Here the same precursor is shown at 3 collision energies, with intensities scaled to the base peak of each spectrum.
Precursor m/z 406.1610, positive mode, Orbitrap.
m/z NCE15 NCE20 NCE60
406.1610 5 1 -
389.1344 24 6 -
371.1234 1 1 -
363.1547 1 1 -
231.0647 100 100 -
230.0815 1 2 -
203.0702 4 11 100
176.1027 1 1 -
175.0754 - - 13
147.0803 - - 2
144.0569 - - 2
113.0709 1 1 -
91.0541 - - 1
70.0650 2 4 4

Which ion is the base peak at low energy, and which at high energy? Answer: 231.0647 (C13H11O4+) and 203.0702 (C12H11O3+), respectively.
Q: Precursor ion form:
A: [M+H]+
Q: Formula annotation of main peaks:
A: 389.1344 C19H21N2O7+; 231.0647 C13H11O4+; 203.0702 C12H11O3+; 175.0754 C11H11O2+
Q: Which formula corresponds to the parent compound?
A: C19H23N3O7
Q: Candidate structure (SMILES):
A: Cc1cc(O)c2c(C)c(CC(=O)NC(CCCNC(N)=O)C(=O)O)c(=O)oc2c1
Q: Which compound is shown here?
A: EiM07-28518
